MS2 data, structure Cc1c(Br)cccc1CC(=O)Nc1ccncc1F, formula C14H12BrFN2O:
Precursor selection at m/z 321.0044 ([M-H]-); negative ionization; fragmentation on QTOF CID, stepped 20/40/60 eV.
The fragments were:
78.919 100
321.004 66
182.981 24
300.998 21
111.036 6
208.961 3
CCS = 164.8
